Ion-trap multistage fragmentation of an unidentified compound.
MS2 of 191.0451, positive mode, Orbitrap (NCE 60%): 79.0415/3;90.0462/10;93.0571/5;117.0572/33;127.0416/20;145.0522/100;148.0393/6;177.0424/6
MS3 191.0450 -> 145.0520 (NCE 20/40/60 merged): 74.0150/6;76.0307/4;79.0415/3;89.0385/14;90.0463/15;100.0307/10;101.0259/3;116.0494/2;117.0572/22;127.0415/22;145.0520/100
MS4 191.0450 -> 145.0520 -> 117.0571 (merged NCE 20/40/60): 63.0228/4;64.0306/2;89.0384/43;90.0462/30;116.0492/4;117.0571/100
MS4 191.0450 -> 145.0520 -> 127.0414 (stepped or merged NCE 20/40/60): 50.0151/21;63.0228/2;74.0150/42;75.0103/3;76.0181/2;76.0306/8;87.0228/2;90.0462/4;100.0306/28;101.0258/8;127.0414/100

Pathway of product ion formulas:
C9H7N2O3+ -(NO2)-> C9H7NO+ -(CO)-> C8H7N+
C9H7N2O3+ -(NO2)-> C9H7NO+ -(H2O)-> C9H5N+
{"adduct": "[M+H]+", "formula": "C9H6N2O3", "class": "Nitroquinolines and derivatives", "smiles": "c12cccnc1c(O)ccc2[N+](=O)[O-]", "name": "Nitroxoline"}
